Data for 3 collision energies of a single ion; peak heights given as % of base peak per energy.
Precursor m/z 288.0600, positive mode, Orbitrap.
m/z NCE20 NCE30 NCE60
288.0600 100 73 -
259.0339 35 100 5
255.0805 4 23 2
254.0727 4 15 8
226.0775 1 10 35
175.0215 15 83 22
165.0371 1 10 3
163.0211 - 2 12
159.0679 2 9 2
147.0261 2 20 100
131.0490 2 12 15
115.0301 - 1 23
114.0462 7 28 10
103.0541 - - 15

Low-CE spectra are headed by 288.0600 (C14H11FN3OS+); high-CE spectra are headed by 147.0261 (C9H7S+).
ADDUCT	[M+H-H2O]+
FRAGMENTS	175.0215 C10H7OS+, 163.0211 C9H7OS+, 147.0261 C9H7S+, 114.0462 C4H5FN3+
FORMULA	C14H12FN3O2S
SMILES	OC(CNc1ncc(F)cn1)c1ccc(-c2ccco2)s1
